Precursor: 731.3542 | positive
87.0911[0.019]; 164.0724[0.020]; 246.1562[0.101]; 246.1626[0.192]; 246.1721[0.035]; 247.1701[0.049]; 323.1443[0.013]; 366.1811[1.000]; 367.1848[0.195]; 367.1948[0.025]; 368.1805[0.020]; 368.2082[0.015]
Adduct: [2M+H]+
Formula: C21H23N3O3
Fragments: 366.1811 C21H24N3O3+
Smiles: O=C1Nc2ccccc2CCC1N1CCN(C(=O)c2ccc(O)cc2)CC1
Instrument: Bruker timsTOF Pro 2
Collision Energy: stepped 20/40/60 eV
